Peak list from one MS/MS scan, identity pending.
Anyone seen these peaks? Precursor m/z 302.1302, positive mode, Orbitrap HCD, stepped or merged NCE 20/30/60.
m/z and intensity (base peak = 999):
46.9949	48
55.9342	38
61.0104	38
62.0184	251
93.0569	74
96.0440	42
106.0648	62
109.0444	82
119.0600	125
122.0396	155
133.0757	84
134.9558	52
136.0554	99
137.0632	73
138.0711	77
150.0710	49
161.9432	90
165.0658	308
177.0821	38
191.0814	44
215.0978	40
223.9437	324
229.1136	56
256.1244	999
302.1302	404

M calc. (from [M+H]+): 302.1302 - 1.0073 = 301.1229 Da
Of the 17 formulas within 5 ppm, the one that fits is C16H16FN3O2 (+0.9 ppm, RDBE 10).
Fragment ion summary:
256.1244 C15H15FN3+, loss of formic acid (or H2O + CO) (CH2O2)
165.0658 C8H9N2O2+, loss of C8H8FN
138.0711 C8H9FN+, loss of C8H8N2O2
136.0554 C8H7FN+, loss of C8H10N2O2
133.0757 C8H9N2+, loss of C8H8FNO2
122.0396 C7H5FN+, loss of C9H12N2O2
119.0600 C7H7N2+, loss of C9H10FNO2
109.0444 C7H6F+, loss of C9H11N3O2; fluorobenzyl
93.0569 C6H7N+, loss of C10H10FN2O2
Annotated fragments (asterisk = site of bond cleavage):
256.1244 *c1cccc(N2CCN(c3ccc(F)cc3)CC2)n1
Final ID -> O=C(O)c1cccc(N2CCN(c3ccc(F)cc3)CC2)n1 | C16H16FN3O2
